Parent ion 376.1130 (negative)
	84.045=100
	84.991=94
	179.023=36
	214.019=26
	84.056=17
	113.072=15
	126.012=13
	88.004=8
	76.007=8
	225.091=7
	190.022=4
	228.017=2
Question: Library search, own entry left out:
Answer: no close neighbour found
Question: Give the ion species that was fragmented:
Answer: [M+HCOO]-
Question: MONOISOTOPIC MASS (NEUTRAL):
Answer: 331.1144
Question: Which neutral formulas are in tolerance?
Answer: C14H16F3N3O3 (+1.3 ppm), C20H17N3S (+1.4 ppm), C11H23ClFN3O3S (+4.6 ppm); 57 CHNOPSFCl formulas within 10 ppm
Question: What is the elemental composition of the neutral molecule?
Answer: C14H16F3N3O3
Question: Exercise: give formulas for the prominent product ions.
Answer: 113.072 C5H9N2O-, 84.991 CF3O-, 84.056 C3H6N3-, 84.045 C4H6NO-
Question: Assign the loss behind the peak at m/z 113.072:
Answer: C10H8F3NO4
Question: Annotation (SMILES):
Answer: CC(=O)NC1CN(C(=O)NCc2cccc(OC(F)(F)F)c2)C1
Question: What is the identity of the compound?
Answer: 3-acetamido-N-{[3-(trifluoromethoxy)phenyl]methyl}azetidine-1-carboxamide
Question: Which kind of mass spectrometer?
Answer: Bruker timsTOF Pro 2
Question: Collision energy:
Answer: 60 eV
Question: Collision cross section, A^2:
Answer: 184.7
